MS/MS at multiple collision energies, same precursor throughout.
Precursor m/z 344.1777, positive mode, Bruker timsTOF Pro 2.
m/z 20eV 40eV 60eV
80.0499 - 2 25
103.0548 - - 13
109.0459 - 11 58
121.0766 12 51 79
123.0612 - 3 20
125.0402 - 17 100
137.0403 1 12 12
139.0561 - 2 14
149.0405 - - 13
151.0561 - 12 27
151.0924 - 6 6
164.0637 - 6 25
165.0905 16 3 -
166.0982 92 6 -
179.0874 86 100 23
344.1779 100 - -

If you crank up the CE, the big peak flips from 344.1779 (C19H23FN3O2+) to 125.0402 (C7H6FO+).
- In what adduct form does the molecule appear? [M+H]+
- Fragment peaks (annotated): 179.0874 C11H12FO+; 151.0561 C9H8FO+; 149.0405 C9H6FO+; 139.0561 C8H8FO+; 137.0403 C8H6FO+; 125.0402 C7H6FO+; 123.0612 C8H8F+; 109.0459 C7H6F+
- Formula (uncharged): C19H22FN3O2
- Give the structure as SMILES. Fc1ccc2c(c1)OC(C)(C)CC2NC(=O)N(C)Cc1ccncc1
